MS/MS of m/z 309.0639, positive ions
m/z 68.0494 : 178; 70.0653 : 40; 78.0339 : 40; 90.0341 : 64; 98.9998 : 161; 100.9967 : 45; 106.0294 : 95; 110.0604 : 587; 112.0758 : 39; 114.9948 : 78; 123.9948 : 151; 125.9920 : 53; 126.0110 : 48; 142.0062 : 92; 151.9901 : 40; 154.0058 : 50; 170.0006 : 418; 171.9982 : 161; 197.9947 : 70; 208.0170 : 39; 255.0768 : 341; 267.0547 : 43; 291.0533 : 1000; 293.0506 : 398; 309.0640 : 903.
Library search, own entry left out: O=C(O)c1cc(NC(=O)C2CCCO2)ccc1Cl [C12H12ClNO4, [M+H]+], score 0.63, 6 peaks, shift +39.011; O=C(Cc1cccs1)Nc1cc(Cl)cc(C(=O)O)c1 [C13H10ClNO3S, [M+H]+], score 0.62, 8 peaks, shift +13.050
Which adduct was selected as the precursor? [M+H]+
Formula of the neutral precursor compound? C14H13ClN2O4
What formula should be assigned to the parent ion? C14H14ClN2O4+
What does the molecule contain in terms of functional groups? carboxylic acid, amide, benzene ring, aryl chloride
Can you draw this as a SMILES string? Cc1noc(C)c1CC(=O)Nc1cc(C(=O)O)ccc1Cl
MS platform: Bruker timsTOF Pro 2
Which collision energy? stepped 20/40/60 eV
Collision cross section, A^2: 175.1
